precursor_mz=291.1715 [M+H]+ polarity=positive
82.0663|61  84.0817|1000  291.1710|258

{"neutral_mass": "290.1630", "candidate_formulas": "C14H27O4P (-1.6 ppm), C9H22N8OS (+1.7 ppm), C16H22N2O3 (+4.1 ppm), C14H19FN6 (-4.5 ppm), C11H23ClN6O (+7.0 ppm); 16 CHNOPSFCl formulas within 10 ppm", "formula": "C16H22N2O3", "smiles": "COC(=O)C(Cc1ccccc1)NC(=O)C1CCCN1C", "instrument": "Bruker timsTOF Pro 2", "collision_energy": "stepped 20/40/60 eV"}
